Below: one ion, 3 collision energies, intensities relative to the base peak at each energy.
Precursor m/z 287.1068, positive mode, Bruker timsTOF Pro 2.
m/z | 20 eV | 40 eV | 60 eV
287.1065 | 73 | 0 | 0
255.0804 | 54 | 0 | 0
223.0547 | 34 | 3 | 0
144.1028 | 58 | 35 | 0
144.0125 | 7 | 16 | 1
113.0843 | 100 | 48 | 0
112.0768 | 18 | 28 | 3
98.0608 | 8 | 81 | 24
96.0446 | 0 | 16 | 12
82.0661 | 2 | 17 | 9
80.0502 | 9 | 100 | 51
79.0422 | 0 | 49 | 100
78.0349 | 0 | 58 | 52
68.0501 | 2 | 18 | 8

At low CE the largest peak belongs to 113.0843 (C6H11NO+); by high CE, 79.0422 (C5H5N+) is largest.
- which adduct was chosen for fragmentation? [M+H]+
- Assigned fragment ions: 255.0804 C11H15N2O3S+, 223.0547 C10H11N2O2S+, 144.1028 C7H14NO2+, 144.0125 C5H6NO2S+, 113.0843 C6H11NO+, 112.0768 C6H10NO+, 98.0608 C5H8NO+, 96.0446 C5H6NO+
- Write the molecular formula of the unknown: C12H18N2O4S
- Output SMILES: COCC1CC(OC)CN1S(=O)(=O)c1cccnc1
